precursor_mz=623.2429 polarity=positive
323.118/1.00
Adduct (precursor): [2M+Na]+. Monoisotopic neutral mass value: 300.1274. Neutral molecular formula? C17H17FN2O2. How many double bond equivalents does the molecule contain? 10. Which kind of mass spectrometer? Bruker timsTOF Pro 2. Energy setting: 20/40/60 eV combined. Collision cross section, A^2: 244.1.
